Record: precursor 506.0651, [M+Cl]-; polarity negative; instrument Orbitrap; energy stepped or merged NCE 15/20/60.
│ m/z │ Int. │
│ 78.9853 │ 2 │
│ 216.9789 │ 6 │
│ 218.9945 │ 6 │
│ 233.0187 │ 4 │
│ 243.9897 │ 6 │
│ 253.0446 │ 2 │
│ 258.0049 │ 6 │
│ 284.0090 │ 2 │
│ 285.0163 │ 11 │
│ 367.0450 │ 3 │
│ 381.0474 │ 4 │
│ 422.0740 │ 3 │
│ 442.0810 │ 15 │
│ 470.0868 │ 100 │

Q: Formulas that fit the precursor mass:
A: C17H19F2N7O3S2 (-0.4 ppm), C10H25ClF2N9O2PS2 (-2.1 ppm), C12H20ClFN9O6P (+2.2 ppm), C14H21N3O15 (-3.3 ppm), C14H25F3NO9PS (+3.7 ppm); 184 CHNOPSFCl formulas within 5 ppm
Q: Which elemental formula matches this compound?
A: C17H19F2N7O3S2
Q: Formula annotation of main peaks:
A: 470.0868 C17H18F2N7O3S2-
Q: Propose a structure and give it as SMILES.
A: Cc1nc(NC(=O)NCCc2nnn(CCF)n2)sc1-c1ccc(S(C)(=O)=O)c(F)c1
Q: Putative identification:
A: NVP-QAV-572
